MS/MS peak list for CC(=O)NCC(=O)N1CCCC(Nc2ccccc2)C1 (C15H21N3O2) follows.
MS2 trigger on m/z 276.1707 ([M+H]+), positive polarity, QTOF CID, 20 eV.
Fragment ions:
abundant (>30%):
84.0817 177.1393 276.1712
less abundant (5-30%):
100.0398 234.1607
low abundance (<5%):
141.1030 183.1132
CCS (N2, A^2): 160.2
